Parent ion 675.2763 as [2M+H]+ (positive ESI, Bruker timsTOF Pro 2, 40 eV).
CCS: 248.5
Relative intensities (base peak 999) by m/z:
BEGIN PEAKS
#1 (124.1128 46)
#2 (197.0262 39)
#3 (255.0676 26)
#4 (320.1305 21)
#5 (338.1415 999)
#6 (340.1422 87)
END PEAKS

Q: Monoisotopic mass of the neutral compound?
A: 337.1348
Q: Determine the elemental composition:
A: C17H23NO4S
Q: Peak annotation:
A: 338.1415 C17H24NO4S+; 197.0262 C9H9O3S+; 124.1128 C8H14N+
Q: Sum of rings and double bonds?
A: 7
Q: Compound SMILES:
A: CCS(=O)(=O)c1cccc(C(=O)N2CC(C)OC3(CCC3)C2)c1
